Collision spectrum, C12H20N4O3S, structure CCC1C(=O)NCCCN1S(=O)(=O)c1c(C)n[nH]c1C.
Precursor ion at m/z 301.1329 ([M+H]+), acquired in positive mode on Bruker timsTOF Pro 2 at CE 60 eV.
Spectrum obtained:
(70.0650 29), (71.0739 10), (72.0807 9), (82.0648 100), (95.0604 23), (96.0806 29)
(111.0555 15), (159.0241 52)
